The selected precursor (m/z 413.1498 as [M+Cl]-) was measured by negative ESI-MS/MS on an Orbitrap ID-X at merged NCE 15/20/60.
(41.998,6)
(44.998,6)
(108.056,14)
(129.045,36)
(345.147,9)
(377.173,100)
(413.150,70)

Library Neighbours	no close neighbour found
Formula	C20H22N6O2
Diagnostic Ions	41.998 = cyanate
Smiles	c1c(C)ncnc1N1CC(OC)CC1CNC(=O)c1cnc2cnccc2c1
Name	N-{[(2S,4S)-4-methoxy-1-(6-methylpyrimidin-4-yl)pyrrolidin-2-yl]methyl}-1,7-naphthyridine-3-carboxamide
